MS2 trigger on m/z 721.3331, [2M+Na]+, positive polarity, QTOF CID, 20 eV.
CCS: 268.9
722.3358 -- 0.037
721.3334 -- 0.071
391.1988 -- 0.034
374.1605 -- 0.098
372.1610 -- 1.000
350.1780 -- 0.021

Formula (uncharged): C19H27NO3S. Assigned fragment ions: 372.1610 C19H27NNaO3S+.
